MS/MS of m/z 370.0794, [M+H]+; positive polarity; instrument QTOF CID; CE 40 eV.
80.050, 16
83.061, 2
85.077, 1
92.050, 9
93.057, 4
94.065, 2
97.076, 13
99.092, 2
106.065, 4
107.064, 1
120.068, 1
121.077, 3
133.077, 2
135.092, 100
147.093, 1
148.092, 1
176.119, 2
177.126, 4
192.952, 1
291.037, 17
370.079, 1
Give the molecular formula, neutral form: C16H17ClFN3O2S. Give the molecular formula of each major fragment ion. 291.037 C11H13ClFN2O2S+, 135.092 C8H11N2+, 106.065 C7H8N+, 97.076 C5H9N2+, 93.057 C6H7N+, 92.050 C6H6N+. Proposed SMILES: O=S(=O)(c1cccc(Cl)c1F)N1CCN(Cc2ccncc2)CC1. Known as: 1-(3-chloro-2-fluorobenzenesulfonyl)-4-[(pyridin-4-yl)methyl]piperazine.
